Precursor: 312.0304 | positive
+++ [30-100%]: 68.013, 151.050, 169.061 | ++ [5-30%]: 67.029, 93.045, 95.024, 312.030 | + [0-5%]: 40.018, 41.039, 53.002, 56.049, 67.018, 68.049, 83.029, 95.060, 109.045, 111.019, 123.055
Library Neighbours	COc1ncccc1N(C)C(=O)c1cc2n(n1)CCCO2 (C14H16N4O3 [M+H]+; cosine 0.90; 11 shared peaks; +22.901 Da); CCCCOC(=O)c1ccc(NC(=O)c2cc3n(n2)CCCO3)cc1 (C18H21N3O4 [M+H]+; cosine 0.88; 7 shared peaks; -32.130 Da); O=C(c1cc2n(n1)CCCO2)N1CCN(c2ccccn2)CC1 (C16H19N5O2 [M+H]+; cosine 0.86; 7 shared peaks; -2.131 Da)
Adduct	[M+H]+
Neutral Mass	311.0228
Formula	C13H11Cl2N3O2
Fragments	151.050 C7H7N2O2+; 95.024 C4H3N2O+; 93.045 C5H5N2+; 67.029 C3H3N2+; 41.039 C3H5+
Smiles	n12nc(C(=O)Nc3ccc(Cl)cc3Cl)cc1OCCC2
Instrument	Orbitrap ID-X, MSn scans merged into one pseudo-MS2
Collision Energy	stepped or merged NCE 15/20/40/60
